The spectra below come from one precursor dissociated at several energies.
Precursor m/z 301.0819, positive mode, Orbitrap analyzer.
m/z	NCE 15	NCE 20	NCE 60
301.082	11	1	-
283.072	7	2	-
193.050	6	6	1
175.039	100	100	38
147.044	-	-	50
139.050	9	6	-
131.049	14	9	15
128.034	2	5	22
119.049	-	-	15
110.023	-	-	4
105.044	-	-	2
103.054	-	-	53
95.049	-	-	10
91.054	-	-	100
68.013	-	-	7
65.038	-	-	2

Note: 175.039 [C10H7O3+] is the top peak at low CE, replaced by 91.054 [C7H7+] once the energy is high.
- The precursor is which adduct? [M+H]+
- Exercise: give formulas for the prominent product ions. 175.039 C10H7O3+, 147.044 C9H7O2+, 131.049 C9H7O+, 119.049 C8H7O+, 103.054 C8H7+, 91.054 C7H7+
- Formula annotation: C15H12N2O5
- Structure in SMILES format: Cc1ocnc1C(=O)NCc1c(C(=O)O)oc2ccccc12
